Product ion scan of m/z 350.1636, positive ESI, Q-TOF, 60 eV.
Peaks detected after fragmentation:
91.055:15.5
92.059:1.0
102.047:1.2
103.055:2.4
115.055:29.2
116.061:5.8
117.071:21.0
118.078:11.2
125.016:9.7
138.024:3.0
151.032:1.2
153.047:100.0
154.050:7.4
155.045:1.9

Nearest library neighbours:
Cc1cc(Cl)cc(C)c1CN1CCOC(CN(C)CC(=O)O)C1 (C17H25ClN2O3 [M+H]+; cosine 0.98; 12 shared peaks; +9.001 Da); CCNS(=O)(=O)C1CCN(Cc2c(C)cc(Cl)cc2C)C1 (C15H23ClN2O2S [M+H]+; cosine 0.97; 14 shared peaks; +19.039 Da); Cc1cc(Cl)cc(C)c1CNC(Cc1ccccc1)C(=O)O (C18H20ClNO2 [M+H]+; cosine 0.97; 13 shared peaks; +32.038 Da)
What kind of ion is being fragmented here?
[M+H]+
Elemental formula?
C18H24ClN3O2
Identify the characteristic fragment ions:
125.016 = chlorobenzyl, 91.055 = benzyl/tropylium
What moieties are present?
secondary amine, benzene ring, aryl chloride
Output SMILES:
Cc1noc(C(NCc2c(C)cc(Cl)cc2C)C2CCOCC2)n1
